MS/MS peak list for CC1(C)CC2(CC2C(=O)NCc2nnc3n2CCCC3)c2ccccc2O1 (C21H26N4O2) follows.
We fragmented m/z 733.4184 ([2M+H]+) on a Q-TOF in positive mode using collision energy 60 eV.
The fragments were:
136.088: 0.144, 153.114: 0.900
159.046: 0.023, 197.096: 0.025
215.107: 0.056, 349.203: 0.063
367.214: 1.000
